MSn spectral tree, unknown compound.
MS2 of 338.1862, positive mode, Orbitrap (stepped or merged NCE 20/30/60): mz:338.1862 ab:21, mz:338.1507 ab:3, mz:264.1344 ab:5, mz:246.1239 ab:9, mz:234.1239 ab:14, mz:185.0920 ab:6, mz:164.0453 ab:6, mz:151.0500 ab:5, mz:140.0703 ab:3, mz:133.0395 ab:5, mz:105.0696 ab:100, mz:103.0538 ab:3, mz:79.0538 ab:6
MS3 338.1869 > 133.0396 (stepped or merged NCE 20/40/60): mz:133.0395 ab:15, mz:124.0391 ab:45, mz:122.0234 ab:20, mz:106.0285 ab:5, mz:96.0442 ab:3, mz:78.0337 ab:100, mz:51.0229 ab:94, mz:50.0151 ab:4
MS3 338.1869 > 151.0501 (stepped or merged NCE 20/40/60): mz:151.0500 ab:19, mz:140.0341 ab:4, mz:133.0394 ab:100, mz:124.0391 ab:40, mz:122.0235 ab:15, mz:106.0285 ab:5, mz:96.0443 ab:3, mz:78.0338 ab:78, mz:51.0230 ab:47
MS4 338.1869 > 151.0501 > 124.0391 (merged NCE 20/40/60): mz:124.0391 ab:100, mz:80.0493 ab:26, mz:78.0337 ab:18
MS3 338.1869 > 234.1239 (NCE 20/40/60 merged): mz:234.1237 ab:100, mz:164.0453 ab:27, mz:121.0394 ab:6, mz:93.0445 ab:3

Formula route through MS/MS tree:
C20H24N3O2+ -(C8H8)-> C12H16N3O2+
ADDUCT: [M+H]+
FORMULA: C20H23N3O2
SMILES: Cc1ccc(Cn2c(=O)n(CCC(C)C)c(=O)c3cccnc32)cc1
NAME: 3-(3-methylbutyl)-1-[(4-methylphenyl)methyl]-1H,2H,3H,4H-pyrido[2,3-d]pyrimidine-2,4-dione
